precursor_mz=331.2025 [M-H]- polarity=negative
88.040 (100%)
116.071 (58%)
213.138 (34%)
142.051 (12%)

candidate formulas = C17H30F2N2S (0.0 ppm), C19H28N2O3 (-0.7 ppm), C14H28F4N2O2 (+3.3 ppm), C19H31ClF2 (+4.6 ppm); 17 CHNOPSFCl formulas within 10 ppm
formula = C19H28N2O3
precursor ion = C19H27N2O3-
fragments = 213.138 C14H17N2-; 142.051 C6H8NO3-; 116.071 C5H10NO2-; 88.040 C3H6NO2-
rdbe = 7
smiles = O=C(NCC1(O)CCOC1)NCC1(Cc2ccccc2)CCCC1
instrument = Bruker timsTOF Pro 2
collision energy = 40 eV
ccs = 184.2
